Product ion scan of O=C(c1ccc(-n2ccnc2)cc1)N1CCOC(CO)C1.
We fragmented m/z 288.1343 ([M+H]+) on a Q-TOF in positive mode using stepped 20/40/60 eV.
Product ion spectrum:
ABUNDANT [over 30%]: 288.1347
LESS ABUNDANT [5 to 30%]: 116.0501 143.0610 144.0688 158.0842 171.0559 200.0822
LOW ABUNDANCE [up to 5%]: 173.0712
